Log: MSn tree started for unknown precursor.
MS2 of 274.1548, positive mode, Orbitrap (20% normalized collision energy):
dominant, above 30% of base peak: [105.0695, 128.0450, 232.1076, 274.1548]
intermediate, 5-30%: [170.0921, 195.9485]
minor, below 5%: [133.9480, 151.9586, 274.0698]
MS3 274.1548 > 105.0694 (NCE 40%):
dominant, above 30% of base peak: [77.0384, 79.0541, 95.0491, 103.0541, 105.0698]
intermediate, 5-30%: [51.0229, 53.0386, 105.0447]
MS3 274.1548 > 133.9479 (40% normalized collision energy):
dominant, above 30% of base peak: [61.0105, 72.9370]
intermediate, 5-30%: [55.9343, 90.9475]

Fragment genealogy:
C15H20N3O2+ -(C7H11N3O2)-> C8H9+
Q: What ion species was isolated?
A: [M+H]+
Q: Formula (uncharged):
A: C15H19N3O2
Q: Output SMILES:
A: CC(Nc1cc(=O)n(C(C)C)c(=O)[nH]1)c1ccccc1
Q: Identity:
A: Mavacamten
